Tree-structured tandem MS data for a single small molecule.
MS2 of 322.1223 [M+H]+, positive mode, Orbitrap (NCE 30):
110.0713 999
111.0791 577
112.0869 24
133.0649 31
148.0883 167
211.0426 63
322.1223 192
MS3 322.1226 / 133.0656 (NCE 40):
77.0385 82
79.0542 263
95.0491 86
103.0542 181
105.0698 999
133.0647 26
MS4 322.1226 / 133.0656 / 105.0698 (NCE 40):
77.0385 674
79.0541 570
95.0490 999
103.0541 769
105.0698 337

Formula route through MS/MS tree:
C15H20N3O3S+, minus C6H11N3O2S gives C9H9O+, minus CO gives C8H9+
{"formula": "C15H19N3O3S", "smiles": "c1cc(N(C)S(=O)(=O)c2ccc3c(c2)CC(C)(C)O3)nn1C"}
